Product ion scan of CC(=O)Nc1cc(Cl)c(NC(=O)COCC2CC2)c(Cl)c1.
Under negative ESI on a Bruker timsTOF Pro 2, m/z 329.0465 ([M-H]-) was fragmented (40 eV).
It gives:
Dominant | 206.9966 [C9H4ClN2O2-],179.0022 [C8H4ClN2O-],222.0203,221.0129 [C10H6ClN2O2-],205.9890 [C9H3ClN2O2-]
Intermediate | 200.9628 [C7H3Cl2N2O-],215.9867,181.0167 [C8H6ClN2O-],293.0706 [C14H14ClN2O3-]
Minor | 143.0243 [C8H3N2O-],161.0355,193.0174 [C9H6ClN2O-],251.0596 [C12H12ClN2O2-],209.0123 [C9H6ClN2O2-]
Ion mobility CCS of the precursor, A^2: 176.4
